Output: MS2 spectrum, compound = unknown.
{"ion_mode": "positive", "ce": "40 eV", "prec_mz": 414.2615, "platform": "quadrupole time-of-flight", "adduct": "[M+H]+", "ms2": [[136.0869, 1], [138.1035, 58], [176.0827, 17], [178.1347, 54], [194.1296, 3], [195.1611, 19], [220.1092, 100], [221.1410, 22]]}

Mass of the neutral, [M+H]+ basis: 414.2615 - 1.0073 = 413.2542 Da
Mass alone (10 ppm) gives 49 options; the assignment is C21H31N7O2, error +0.7 ppm, RDBE 10.
Here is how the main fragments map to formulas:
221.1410 C11H17N4O+, loss of C10H15N3O
220.1092 C11H14N3O2+, loss of C10H18N4
195.1611 C10H19N4+, loss of C11H13N3O2
178.1347 C10H16N3+, loss of C11H16N4O2
176.0827 C9H10N3O+, loss of C12H22N4O
138.1035 C7H12N3+, loss of C14H20N4O2
Fragmentation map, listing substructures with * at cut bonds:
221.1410 *C(=O)NC(CC)c1nnc2n1CCCCC2
220.1092 *C(=O)Nc1ccc(N2CCOCC2)nc1C
195.1611 *NC(CC)c1nnc2n1CCCCC2
178.1347 *C(CC)c1nnc2n1CCCCC2
Assigned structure n1nc2n(c1C(CC)NC(=O)Nc1ccc(N3CCOCC3)nc1C)CCCCC2; molecular formula C21H31N7O2.
